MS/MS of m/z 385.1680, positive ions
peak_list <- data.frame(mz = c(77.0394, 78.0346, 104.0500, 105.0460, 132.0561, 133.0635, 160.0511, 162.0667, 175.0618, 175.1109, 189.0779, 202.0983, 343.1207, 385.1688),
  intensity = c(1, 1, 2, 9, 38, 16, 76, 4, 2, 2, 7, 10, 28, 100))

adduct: [M+H]+
neutral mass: 384.1598
formula: C20H21FN4O3
neutral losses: C3H6 (propene) to 343.1207
name: 2-(4-fluorophenyl)-3-{[6-methyl-1-(propan-2-yl)-1H-pyrazolo[3,4-b]pyridin-5-yl]formamido}propanoic acid
smiles: Cc1nc2c(cnn2C(C)C)cc1C(=O)NCC(C(=O)O)c1ccc(F)cc1
instrument: Bruker timsTOF Pro 2
collision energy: stepped 20/40/60 eV
ccs: 195.5
